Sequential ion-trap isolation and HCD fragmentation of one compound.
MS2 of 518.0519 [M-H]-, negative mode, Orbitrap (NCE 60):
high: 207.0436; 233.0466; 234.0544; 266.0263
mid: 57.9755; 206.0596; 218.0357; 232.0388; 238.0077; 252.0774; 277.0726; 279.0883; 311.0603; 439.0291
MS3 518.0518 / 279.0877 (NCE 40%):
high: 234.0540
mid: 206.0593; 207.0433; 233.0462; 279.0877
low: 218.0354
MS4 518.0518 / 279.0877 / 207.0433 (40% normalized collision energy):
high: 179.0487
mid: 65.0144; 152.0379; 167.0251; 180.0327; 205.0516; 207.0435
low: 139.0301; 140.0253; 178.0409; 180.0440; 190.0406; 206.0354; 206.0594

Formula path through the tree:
C25H17ClN5O2S2-, minus C10H6ClNS2 gives C15H11N4O2-
Molecular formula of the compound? C25H18ClN5O2S2. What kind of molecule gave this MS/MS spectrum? Phenylpyridines. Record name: Capadenoson. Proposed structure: N#Cc1c(N)nc(SCc2csc(-c3ccc(Cl)cc3)n2)c(C#N)c1-c1ccc(OCCO)cc1.
